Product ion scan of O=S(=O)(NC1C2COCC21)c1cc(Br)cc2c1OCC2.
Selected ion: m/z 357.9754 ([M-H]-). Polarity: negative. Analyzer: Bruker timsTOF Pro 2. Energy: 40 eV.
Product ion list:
78.9189 (100, Br-), 196.9607 (31, C8H6BrO-), 236.9906 (4), 260.9227 (16, C8H6BrO3S-), 297.9535 (3, C11H9BrNO2S-), 327.9648 (28, C12H11BrNO3S-)
Ion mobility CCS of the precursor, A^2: 171.1
